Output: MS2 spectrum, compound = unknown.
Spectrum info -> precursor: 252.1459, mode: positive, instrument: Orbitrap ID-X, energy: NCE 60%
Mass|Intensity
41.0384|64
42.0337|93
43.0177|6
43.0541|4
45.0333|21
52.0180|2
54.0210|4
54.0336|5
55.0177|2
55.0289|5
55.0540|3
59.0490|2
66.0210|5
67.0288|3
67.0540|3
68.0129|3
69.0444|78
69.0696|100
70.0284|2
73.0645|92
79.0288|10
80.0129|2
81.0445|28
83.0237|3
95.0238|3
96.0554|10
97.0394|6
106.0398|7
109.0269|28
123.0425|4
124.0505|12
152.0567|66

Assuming [M+H]+, what neutral mass results? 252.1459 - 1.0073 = 251.1386 Da.
Within 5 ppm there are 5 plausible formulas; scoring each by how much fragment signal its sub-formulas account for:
C11H17N5O2 +1.6 ppm, 100%
C8H18FN5O3 -3.0 ppm, 72%
C9H22N3O3P -5.0 ppm, 72%
Chosen: C11H17N5O2. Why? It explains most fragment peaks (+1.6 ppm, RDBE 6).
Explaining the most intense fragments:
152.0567 C5H6N5O+, loss of C6H12O
73.0645 C4H9O+, loss of C7H9N5O
69.0696 C5H9+, loss of C6H9N5O2
43.0541 C3H7+, loss of C8H11N5O2
41.0384 C3H5+, loss of C8H13N5O2
Parts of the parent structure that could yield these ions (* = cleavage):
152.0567 *n1cnc2c(nnn2C)c1=O
73.0645 *C(C)(C)OC
69.0696 *CCC(*)(C)C
The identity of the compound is COC(C)(C)CCn1cnc2c(nnn2C)c1=O, formula C11H17N5O2.
